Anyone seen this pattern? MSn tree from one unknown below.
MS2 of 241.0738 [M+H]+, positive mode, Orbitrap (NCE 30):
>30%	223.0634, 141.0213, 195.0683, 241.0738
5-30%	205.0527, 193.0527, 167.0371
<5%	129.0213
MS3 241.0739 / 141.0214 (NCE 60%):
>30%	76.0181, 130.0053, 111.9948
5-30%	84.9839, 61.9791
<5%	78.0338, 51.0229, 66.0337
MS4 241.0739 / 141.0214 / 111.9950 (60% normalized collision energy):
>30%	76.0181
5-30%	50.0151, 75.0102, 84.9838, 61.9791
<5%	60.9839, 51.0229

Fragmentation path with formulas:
C11H14ClN2O2+, minus C5H8O2 gives C6H6ClN2+, minus CH3N gives C5H3ClN+
Formula	C11H13ClN2O2
Smiles	O=C(O)C1CCN(c2ccc(Cl)cn2)CC1
Name	1-(5-chloropyridin-2-yl)piperidine-4-carboxylic acid
